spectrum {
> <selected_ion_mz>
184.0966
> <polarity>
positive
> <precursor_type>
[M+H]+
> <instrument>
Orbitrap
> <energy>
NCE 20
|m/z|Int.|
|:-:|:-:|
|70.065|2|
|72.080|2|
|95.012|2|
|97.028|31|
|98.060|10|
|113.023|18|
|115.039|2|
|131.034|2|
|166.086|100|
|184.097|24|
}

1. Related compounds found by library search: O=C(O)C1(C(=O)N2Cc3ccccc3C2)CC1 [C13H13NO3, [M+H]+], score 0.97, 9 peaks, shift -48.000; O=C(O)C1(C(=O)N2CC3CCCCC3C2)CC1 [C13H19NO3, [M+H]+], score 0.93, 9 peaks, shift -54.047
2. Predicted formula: C9H13NO3
3. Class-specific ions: 70.065 = pyrrolinium (proline/pyrrolidine immonium)
4. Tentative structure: O=C(O)C1(C(=O)N2CCCC2)CC1
